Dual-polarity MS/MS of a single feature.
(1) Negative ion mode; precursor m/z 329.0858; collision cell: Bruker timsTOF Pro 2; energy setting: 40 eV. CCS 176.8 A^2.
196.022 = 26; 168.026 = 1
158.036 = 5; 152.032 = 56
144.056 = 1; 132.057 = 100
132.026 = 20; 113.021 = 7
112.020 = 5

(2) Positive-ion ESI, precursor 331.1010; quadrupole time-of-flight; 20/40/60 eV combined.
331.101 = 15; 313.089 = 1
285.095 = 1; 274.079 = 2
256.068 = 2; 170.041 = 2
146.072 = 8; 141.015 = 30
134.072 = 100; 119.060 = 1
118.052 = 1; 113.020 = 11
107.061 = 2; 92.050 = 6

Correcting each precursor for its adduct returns 330.0931 from 329.0858 as [M-H]-; 330.0937 from 331.1010 as [M+H]+.
{"formula": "C16H12F2N4O2", "fragments": "from the [M+H]+ precursor, 146.072 C8H8N3+, 141.015 C7H3F2O+, 134.072 C7H8N3+, 113.020 C6H3F2+", "smiles": "O=C(CNC(=O)c1cc(F)cc(F)c1)Nc1nc2ccccc2[nH]1"}
